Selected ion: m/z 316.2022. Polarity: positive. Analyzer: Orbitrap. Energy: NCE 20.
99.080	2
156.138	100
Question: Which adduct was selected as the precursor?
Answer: [M+H]+
Question: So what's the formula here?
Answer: C18H25N3O2
Question: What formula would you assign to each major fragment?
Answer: 156.138 C9H18NO+
Question: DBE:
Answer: 8
Question: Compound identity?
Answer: methyl({1-[5-(3-methylphenyl)-1,3,4-oxadiazol-2-yl]ethyl})[(oxan-4-yl)methyl]amine
Question: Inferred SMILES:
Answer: Cc1cccc(-c2nnc(C(C)N(C)CC3CCOCC3)o2)c1
